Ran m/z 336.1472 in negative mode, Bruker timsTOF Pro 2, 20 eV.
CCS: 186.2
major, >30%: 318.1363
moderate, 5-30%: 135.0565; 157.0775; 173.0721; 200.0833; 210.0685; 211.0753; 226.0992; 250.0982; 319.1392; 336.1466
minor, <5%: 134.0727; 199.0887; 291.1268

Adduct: [M-H]-
Precursor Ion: C18H18N5O2-
Neutral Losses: H2O (water) to 318.1363
Formula: C18H19N5O2
Name: N-[(1S,2R,3R)-3-hydroxy-2-(1H-pyrazol-1-yl)cyclobutyl]-1-(2-methylphenyl)-1H-pyrazole-4-carboxamide
Smiles: Cc1ccccc1-n1cc(C(=O)NC2CC(O)C2n2cccn2)cn1
